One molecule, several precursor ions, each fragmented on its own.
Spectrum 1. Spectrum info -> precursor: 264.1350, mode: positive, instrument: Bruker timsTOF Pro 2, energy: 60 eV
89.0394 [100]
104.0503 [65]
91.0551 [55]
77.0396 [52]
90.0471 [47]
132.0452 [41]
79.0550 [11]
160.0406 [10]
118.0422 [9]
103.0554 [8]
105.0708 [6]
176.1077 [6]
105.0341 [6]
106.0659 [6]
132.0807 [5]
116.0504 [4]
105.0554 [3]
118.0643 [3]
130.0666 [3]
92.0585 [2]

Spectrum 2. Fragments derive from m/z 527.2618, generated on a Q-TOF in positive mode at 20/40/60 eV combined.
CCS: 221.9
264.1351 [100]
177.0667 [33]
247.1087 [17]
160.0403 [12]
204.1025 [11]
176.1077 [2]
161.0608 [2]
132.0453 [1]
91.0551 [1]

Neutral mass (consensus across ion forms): 263.1277 from 264.1350 as [M+H]+, 263.1273 from 527.2618 as [2M+H]+
1. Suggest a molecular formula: C13H17N3O3
2. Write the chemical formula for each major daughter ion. from the [2M+H]+ precursor, 264.1351 C13H18N3O3+, 247.1087 C13H15N2O3+, 204.1025 C12H14NO2+, 177.0667 C9H9N2O2+, 160.0403 C9H6NO2+
3. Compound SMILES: c1cc(CNC(N)=O)ccc1C(=O)N1CCOCC1
4. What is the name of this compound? {[4-(morpholine-4-carbonyl)phenyl]methyl}urea
